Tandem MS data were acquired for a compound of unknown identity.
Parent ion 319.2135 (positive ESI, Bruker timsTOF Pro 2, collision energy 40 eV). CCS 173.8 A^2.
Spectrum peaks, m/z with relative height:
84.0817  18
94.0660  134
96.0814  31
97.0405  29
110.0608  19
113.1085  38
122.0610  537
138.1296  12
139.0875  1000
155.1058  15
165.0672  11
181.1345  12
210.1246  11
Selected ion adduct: [M+H]+. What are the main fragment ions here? 139.0875 C7H11N2O+, 122.0610 C7H8NO+, 113.1085 C6H13N2+, 96.0814 C6H10N+, 94.0660 C6H8N+. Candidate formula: C17H26N4O2. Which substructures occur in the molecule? tertiary amine; urea; pyrrolidine. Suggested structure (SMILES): CC1CC(N2CCCC2)CN1C(=O)NCc1cnc(C2CC2)o1. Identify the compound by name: N-[(2-cyclopropyl-1,3-oxazol-5-yl)methyl]-5'-methyl-[1,3'-bipyrrolidine]-1'-carboxamide.
